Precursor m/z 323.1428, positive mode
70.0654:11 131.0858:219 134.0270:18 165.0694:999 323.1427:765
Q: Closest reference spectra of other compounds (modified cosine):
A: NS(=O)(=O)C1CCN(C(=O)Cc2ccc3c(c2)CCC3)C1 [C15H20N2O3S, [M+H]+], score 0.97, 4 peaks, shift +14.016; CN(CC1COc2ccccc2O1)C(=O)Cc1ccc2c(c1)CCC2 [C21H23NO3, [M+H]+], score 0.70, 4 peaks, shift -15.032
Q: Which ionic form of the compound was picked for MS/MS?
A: [M+H]+
Q: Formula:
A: C16H22N2O3S
Q: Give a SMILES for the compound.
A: CNS(=O)(=O)C1CCN(C(=O)Cc2ccc3c(c2)CCC3)C1
Q: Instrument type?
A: Bruker timsTOF Pro 2
Q: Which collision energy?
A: 20 eV
Q: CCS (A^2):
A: 178.0
